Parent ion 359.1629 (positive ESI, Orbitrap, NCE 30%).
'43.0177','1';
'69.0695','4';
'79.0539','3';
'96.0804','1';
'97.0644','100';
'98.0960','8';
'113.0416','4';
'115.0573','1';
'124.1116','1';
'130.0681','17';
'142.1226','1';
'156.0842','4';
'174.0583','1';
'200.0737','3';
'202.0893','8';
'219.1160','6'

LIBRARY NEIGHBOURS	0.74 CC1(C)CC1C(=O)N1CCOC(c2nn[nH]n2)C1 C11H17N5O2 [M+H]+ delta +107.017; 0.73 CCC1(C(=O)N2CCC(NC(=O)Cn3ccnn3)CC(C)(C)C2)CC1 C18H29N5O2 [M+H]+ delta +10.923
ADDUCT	[M+H]+
NEUTRAL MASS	358.1562
FORMULA	C16H26N2O5S
FRAGMENTS	130.0681 C6H12NS+; 98.0960 C6H12N+; 97.0644 C6H9O+
CLASS	Amino acids, peptides, and analogues
SMILES	CC1(C)CC1C(=O)NC(=CCCCCSCC(N)C(=O)O)C(=O)O
NAME	Cilastatin
